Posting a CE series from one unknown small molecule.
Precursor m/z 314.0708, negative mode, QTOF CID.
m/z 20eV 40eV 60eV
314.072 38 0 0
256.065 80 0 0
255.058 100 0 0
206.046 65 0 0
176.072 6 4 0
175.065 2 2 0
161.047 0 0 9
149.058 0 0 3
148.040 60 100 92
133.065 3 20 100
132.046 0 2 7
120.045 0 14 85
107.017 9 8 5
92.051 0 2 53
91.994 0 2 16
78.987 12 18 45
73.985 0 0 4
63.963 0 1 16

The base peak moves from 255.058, C11H13NO4S-, at the lowest energy to 133.065, C9H9O-, at the highest.
{"adduct": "[M-H]-", "fragments": "256.065 C11H14NO4S-; 255.058 C11H13NO4S-; 206.046 C10H8NO4-; 148.040 C8H6NO2-; 133.065 C9H9O-; 120.045 C7H6NO-; 92.051 C6H6N-; 91.994 C2H4O2S-", "formula": "C13H17NO6S", "name": "2-[4-(2-methanesulfonylpropanamido)-3-methylphenoxy]acetic acid", "smiles": "Cc1cc(OCC(=O)O)ccc1NC(=O)C(C)S(C)(=O)=O"}
